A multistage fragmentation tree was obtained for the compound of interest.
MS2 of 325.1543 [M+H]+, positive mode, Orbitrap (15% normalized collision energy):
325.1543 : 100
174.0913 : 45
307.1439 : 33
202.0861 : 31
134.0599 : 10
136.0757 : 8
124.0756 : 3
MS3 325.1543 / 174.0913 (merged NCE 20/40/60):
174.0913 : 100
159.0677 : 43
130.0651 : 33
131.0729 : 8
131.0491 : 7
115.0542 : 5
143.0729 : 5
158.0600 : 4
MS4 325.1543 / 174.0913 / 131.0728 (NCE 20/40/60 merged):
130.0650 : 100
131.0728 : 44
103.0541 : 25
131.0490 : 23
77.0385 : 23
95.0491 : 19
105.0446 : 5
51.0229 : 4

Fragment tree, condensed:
C19H21N2O3+, minus C8H9NO2 gives C11H12NO+, minus C2H3O gives C9H9N+
{"formula": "C19H20N2O3", "smiles": "COc1ccccc1NC1C=CC(=O)C1Nc1ccccc1OC"}
